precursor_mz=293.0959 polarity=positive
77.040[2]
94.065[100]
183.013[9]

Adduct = [M+H]+
Formula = C14H16N2O3S
Diagnostic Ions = 77.040 = phenyl
Smiles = Cn1cccc1CNC(=O)c1ccc(S(C)(=O)=O)cc1
Instrument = Bruker timsTOF Pro 2
Collision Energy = 40 eV
Ccs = 229.8
